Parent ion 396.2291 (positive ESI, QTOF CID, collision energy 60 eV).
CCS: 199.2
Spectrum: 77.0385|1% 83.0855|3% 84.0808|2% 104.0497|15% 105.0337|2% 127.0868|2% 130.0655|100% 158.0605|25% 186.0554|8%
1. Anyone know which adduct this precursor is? [M+H]+
2. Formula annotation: C23H29N3O3
3. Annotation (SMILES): o1c(-c2ccccc2)nc(C)c1C(=O)N1CCC(NC(=O)CC2CCCC2)CC1
